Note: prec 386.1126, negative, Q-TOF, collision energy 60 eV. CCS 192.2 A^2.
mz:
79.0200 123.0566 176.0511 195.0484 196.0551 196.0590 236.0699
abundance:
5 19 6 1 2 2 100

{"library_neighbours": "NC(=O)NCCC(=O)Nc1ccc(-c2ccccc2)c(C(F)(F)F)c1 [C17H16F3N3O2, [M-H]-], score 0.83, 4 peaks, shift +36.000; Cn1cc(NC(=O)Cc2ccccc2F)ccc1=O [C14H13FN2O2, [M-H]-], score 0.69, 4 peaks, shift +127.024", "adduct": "[M-H]-", "formula": "C20H16F3N3O2", "smiles": "O=c1[nH]nc(C)c(C)c1C(=O)Nc1ccc(-c2ccccc2)c(C(F)(F)F)c1"}
